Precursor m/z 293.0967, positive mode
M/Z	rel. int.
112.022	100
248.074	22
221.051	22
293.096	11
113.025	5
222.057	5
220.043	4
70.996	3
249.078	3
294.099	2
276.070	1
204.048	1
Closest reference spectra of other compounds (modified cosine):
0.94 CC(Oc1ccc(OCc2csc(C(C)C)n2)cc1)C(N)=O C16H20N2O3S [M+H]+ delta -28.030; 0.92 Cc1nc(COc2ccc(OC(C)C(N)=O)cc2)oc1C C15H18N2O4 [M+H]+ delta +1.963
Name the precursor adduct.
[M+H]+
Monoisotopic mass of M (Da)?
292.0882
Formula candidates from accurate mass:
C14H13F5O (+2.6 ppm), C11H15ClF2N4O (-2.8 ppm), C14H16N2O3S (+4.3 ppm), C10H20F3O2PS (+7.0 ppm), C9H14F2N6OS (-8.1 ppm); 49 CHNOPSFCl formulas within 10 ppm
Which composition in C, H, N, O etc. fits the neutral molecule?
C14H16N2O3S
What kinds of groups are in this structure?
amide, benzene ring, thiazole
Structure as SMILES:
Cc1nc(COc2ccc(OC(C)C(N)=O)cc2)cs1
Which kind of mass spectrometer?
Bruker timsTOF Pro 2
Energy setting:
20 eV
